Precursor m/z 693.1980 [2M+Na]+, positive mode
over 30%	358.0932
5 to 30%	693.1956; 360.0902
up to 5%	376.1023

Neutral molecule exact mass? 335.1037
What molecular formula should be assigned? C16H18ClN3O3
Instrument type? Bruker timsTOF Pro 2
Which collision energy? 20 eV
CCS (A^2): 275.4
